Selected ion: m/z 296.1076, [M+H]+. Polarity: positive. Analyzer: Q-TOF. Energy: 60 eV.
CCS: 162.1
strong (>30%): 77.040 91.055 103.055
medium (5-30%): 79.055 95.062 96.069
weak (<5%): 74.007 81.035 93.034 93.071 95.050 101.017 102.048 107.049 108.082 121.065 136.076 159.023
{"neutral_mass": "295.0991", "formula": "C13H17N3O3S", "fragments": "103.055 C8H7+, 102.048 C8H6+, 96.069 C5H8N2+, 91.055 C7H7+, 81.035 C5H5O+, 79.055 C6H7+, 77.040 C6H5+", "smiles": "Cc1nc(S(=O)(=O)N2CCCC2c2ccco2)cn1C", "name": "4-{[2-(furan-2-yl)pyrrolidin-1-yl]sulfonyl}-1,2-dimethyl-1H-imidazole"}
